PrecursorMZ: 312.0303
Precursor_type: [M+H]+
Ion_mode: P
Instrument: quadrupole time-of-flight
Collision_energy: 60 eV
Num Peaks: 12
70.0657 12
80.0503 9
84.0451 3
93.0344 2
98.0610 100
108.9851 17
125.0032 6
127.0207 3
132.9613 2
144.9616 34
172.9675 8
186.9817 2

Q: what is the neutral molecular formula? C13H11Cl2N3O2. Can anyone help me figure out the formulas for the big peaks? 144.9616 C6H3Cl2+; 108.9851 C6H2Cl+; 98.0610 C5H8NO+; 80.0503 C5H6N+; 70.0657 C4H8N+. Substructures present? lactam, benzene ring, aryl chloride. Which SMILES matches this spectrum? CN1CC(c2nc(-c3cc(Cl)cc(Cl)c3)no2)CC1=O.
